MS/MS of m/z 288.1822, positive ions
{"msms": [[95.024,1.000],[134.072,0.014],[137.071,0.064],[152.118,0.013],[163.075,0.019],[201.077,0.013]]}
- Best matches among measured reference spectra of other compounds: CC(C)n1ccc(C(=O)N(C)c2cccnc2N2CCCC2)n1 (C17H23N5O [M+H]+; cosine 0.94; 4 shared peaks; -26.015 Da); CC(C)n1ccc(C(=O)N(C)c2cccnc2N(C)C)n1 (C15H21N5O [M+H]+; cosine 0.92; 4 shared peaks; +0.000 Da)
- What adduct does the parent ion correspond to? [M+H]+
- Give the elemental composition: C15H21N5O
- Parent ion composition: C15H22N5O+
- Exercise: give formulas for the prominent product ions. 137.071 C7H9N2O+; 95.024 C4H3N2O+
- Translate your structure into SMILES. c1cnc(N(C)C)c(N(C)C(=O)c2ccnn2C(C)C)c1
- Substance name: N-[2-(dimethylamino)pyridin-3-yl]-N-methyl-1-(propan-2-yl)-1H-pyrazole-5-carboxamide
- Which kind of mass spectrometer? Bruker timsTOF Pro 2
- Energy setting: 40 eV
- Collision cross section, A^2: 169.4
